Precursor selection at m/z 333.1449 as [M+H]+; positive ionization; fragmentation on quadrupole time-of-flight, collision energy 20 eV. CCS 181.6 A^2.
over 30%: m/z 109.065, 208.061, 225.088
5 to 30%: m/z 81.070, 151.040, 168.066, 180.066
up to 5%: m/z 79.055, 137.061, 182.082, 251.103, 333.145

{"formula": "C17H20N2O5", "groups": "amide, methoxy, benzene ring, furan", "smiles": "COc1cc(C(=O)NC(C)Cc2ccco2)ccc1OCC(N)=O"}
